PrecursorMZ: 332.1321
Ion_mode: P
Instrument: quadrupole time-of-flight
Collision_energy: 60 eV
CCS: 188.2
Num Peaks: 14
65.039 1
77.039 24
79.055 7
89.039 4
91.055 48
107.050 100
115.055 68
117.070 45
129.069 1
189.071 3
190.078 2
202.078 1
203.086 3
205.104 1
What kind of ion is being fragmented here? [M+H]+. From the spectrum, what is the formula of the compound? C18H21NO3S. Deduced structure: O=S(=O)(CCO)c1ccc(CNC2Cc3ccccc3C2)cc1.
